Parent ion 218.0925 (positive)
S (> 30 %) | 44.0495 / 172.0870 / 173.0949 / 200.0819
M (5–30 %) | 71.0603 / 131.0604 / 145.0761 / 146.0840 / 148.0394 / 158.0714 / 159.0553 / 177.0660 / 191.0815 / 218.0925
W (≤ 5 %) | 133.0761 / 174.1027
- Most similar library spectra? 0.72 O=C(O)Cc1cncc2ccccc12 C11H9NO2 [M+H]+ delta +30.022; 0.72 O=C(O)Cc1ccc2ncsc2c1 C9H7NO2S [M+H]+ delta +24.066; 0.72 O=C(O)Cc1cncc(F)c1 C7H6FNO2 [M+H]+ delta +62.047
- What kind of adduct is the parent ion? [M+H]+
- Chemical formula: C11H11N3O2
- Anyone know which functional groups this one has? carboxylic acid; aniline nitrogen; benzene ring; pyrazole
- Assigned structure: Cn1cc(Nc2cccc(C(=O)O)c2)cn1
- Instrument: Orbitrap ID-X
- Which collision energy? 30% (normalized)
